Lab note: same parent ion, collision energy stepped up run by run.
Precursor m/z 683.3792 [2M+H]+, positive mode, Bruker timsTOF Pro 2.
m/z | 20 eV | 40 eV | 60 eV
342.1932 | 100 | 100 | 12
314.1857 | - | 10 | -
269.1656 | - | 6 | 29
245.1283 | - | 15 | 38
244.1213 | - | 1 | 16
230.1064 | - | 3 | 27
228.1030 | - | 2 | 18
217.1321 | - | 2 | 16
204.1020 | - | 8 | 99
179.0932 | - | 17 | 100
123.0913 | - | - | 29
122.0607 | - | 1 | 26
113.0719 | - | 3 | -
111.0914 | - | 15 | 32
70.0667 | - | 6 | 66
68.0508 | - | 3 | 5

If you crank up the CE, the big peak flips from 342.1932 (C18H24N5O2+) to 179.0932 (C8H11N4O+).
Molecular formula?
C18H23N5O2
Translate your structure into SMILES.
Cc1cc(C)c2c(c1)N(C(=O)c1nnn(C3CCNC3)c1C)CCO2
